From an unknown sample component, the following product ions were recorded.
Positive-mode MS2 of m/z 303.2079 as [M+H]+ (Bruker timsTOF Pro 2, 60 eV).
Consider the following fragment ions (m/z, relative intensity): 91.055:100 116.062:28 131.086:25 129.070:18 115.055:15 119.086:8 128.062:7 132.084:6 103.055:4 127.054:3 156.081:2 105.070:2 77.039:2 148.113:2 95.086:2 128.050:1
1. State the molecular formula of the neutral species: C18H26N2O2
2. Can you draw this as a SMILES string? O=C(NC1CCCC1CCO)N1CCc2ccccc2CC1
3. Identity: N-[2-(2-hydroxyethyl)cyclopentyl]-2,3,4,5-tetrahydro-1H-3-benzazepine-3-carboxamide
